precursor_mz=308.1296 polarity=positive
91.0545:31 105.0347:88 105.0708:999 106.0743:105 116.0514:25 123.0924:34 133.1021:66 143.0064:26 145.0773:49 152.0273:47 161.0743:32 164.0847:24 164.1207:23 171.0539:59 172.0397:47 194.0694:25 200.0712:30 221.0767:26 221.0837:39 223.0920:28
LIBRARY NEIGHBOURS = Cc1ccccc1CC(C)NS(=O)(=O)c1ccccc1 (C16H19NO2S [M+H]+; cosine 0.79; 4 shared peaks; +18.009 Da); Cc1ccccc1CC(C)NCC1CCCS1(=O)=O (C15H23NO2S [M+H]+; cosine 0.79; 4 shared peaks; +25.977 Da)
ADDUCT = [M+Na]+
FORMULA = C14H23NO3S
DIAGNOSTIC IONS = 91.0545 = benzyl/tropylium
SMILES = CCC(NS(=O)(=O)CC(C)OC)c1ccc(C)cc1
INSTRUMENT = Bruker timsTOF Pro 2
COLLISION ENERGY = 40 eV
CCS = 246.4
